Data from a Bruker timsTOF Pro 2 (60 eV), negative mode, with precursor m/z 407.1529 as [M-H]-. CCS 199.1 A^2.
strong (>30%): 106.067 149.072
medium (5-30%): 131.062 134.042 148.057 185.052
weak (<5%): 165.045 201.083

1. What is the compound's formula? C22H21FN4O3
2. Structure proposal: Cc1cc(NC(=O)C2CCOC2c2ccnn2-c2ccc(F)cc2)ccc1C(N)=O
